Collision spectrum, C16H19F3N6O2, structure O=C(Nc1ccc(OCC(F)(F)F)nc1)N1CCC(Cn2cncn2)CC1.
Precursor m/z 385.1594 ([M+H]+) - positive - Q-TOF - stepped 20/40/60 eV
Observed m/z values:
INTENSE, over 30%: m/z 193.109	219.038
MODERATE, 5 to 30%: m/z 81.071	98.097	119.025	124.076	136.027	199.032	385.160
FAINT, up to 5%: m/z 70.041	79.055	108.032	167.130
Ion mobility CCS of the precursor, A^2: 185.6
